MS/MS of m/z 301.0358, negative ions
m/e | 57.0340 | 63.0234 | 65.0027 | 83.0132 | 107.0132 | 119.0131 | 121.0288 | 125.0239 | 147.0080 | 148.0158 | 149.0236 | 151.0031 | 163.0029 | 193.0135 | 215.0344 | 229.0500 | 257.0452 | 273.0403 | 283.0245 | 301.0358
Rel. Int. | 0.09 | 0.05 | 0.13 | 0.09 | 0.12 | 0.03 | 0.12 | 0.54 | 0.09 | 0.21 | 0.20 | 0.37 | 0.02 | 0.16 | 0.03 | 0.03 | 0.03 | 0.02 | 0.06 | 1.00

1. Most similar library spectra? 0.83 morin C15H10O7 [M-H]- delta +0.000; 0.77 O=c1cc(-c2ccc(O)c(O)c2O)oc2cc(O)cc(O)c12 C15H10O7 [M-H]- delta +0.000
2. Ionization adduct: [M-H]-
3. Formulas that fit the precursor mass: C15H10O7 (+1.4 ppm), C7H11F5O7 (+1.9 ppm), C16H9ClF2N2 (+2.8 ppm), C10H11ClN4O5 (+4.2 ppm), C9H11N4O6P (+4.8 ppm); 34 CHNOPSFCl formulas within 5 ppm
4. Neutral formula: C15H10O7
5. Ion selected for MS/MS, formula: C15H9O7-
6. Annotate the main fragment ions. 151.0031 C7H3O4-; 149.0236 C8H5O3-; 148.0158 C8H4O3-
7. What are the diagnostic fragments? 151.0031 = flavonoid A-ring RDA ion (1,3A-)
8. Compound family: Phenylpropanoids and polyketides > Flavonoids
9. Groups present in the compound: phenol; benzene ring
10. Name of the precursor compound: Viscidulin I
11. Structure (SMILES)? O=c1c(O)c(-c2c(O)cccc2O)oc2cc(O)cc(O)c12
12. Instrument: Orbitrap ID-X
13. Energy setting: merged NCE 20/30/60
